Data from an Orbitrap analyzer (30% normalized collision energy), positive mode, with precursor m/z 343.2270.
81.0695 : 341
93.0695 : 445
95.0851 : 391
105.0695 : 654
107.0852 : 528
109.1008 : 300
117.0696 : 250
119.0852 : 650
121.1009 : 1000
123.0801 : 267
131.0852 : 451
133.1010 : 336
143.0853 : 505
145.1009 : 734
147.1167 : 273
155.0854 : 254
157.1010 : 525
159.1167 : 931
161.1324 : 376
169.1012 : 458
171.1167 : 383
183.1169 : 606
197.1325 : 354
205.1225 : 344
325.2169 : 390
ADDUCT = [M+H-H2O]+
FORMULA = C22H32O4
RDBE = 7
CLASS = Fatty Acyls / Eicosanoids
SMILES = CC#CCC(C)C(O)C=CC1C(O)CC2CC(=CCCCC(=O)O)CC21
NAME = Iloprost
